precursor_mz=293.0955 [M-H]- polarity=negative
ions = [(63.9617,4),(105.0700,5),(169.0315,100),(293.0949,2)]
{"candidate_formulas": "C11H16F2N2O5 (+0.2 ppm), C17H14F4 (-1.3 ppm), C14H18N2O3S (-3.5 ppm); 19 CHNOPSFCl formulas within 5 ppm", "formula": "C14H18N2O3S", "fragments": "169.0315 C8H9O2S-, 105.0700 C8H9-, 63.9617 O2S-", "rdbe": "7", "smiles": "Cc1ccc(S(=O)(=O)Nc2cc(C(C)C)on2)c(C)c1", "instrument": "Orbitrap ID-X", "collision_energy": "NCE 30"}
